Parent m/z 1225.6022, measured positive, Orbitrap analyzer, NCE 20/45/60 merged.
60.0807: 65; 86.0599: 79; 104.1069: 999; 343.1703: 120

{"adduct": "[M]+", "formula": "C63H85N8O17+", "precursor_ion": "C63H85N8O17+", "smiles": "CCCCCOc1ccc(-c2ccc(-c3ccc(C(=O)NC4CC(O)C(OCC[N+](C)(C)C)NC(=O)C5C(O)C(C)CN5C(=O)C(C(C)O)NC(=O)C(C(O)C(O)c5ccc(O)cc5)NC(=O)C5CC(O)CN5C(=O)C(C(C)O)NC4=O)cc3)cc2)cc1", "name": "Rezafungin"}
